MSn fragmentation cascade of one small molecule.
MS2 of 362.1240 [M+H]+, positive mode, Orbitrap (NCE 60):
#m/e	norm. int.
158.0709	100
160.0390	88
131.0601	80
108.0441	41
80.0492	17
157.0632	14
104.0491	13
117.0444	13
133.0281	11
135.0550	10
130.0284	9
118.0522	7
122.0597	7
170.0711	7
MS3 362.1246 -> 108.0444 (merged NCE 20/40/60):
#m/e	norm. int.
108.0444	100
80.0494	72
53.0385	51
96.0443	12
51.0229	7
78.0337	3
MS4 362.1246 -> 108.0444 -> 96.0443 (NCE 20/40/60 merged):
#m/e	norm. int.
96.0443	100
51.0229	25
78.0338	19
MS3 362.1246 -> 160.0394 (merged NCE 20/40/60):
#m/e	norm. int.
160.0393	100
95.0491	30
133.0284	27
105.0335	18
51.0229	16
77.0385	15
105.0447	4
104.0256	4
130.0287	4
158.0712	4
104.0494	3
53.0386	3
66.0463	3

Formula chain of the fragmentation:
C19H16N5O3+ -(C10H10N4O)-> C9H6NO2+
1. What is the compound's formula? C19H15N5O3
2. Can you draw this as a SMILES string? O=C(CN1C(=O)c2ccccc2C1=O)NCc1cccnc1-n1ccnc1
